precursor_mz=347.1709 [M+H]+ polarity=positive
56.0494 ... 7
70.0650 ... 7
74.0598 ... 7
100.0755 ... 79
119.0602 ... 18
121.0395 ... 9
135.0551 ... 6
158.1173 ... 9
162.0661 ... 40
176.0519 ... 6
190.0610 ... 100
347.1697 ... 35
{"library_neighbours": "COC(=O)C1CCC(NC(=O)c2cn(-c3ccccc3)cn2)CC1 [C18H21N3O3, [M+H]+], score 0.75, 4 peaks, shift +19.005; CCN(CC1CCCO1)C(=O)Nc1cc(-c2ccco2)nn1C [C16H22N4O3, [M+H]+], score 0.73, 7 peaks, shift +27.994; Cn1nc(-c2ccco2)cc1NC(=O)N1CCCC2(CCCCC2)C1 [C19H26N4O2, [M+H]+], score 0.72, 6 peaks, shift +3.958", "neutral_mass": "346.1641", "candidate_formulas": "C13H27FO9 (-0.8 ppm), C17H22N4O4 (-1.4 ppm), C11H28Cl2N6O2 (-4.2 ppm), C10H19F5N8 (-4.8 ppm); 29 CHNOPSFCl formulas within 5 ppm", "formula": "C17H22N4O4", "fragments": "190.0610 C9H8N3O2+, 162.0661 C8H8N3O+, 100.0755 C5H10NO+", "smiles": "Cn1nc(-c2ccco2)cc1NC(=O)N1CCOC2(CCCOC2)C1", "instrument": "Orbitrap ID-X", "collision_energy": "NCE 20/30/60 merged"}
